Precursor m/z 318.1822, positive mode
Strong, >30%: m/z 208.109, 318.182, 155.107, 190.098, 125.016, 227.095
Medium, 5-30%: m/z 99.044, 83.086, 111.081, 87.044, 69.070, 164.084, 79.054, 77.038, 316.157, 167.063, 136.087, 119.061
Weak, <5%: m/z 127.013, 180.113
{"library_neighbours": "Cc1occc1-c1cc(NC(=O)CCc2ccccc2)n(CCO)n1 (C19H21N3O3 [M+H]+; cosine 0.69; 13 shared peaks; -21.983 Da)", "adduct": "[M+H]+", "candidate_formulas": "C17H23N3O3 (+3.1 ppm), C11H24N7O2P (+6.3 ppm), C17H26ClF2N (+8.6 ppm); 23 CHNOPSFCl formulas within 10 ppm", "formula": "C17H23N3O3", "fragments": "208.109 C10H14N3O2+; 190.098 C10H12N3O+; 125.016 C8HN2+; 111.081 C7H11O+; 83.086 C6H11+", "groups": "amide; alcohol; furan; pyrazole", "smiles": "C=C(C)CC(C)C(=O)Nc1cc(-c2ccoc2C)nn1CCO", "instrument": "Bruker timsTOF Pro 2", "collision_energy": "20/40/60 eV combined", "ccs": "174.6"}
